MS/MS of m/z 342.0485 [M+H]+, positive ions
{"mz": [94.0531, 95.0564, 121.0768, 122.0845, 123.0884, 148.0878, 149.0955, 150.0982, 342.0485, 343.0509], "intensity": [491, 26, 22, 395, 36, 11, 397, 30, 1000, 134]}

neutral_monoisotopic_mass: 341.0401
Provide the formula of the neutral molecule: C14H13ClFN3O2S
Annotate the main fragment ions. 94.0531 C5H6N2+
Predicted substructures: sulfonamide; benzene ring; aryl fluoride; aryl chloride
Tentative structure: O=S(=O)(Nc1cnc2c(n1)CCCC2)c1cc(F)ccc1Cl
Instrument: Bruker timsTOF Pro 2
Which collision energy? 20/40/60 eV combined
CCS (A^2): 175.1
